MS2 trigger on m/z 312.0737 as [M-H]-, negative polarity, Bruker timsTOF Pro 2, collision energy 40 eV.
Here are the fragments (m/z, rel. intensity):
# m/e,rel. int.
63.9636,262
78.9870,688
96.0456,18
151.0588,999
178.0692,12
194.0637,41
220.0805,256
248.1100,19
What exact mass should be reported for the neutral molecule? 313.0806
Formula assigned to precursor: C14H18NO3S2-
Molecular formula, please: C14H19NO3S2
Number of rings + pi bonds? 6
In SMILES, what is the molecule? N(C(=O)c1csc2c1CCC(C)C2)C1CCS(=O)(=O)C1
Which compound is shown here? N-(1,1-dioxo-1lambda6-thiolan-3-yl)-6-methyl-4,5,6,7-tetrahydro-1-benzothiophene-3-carboxamide
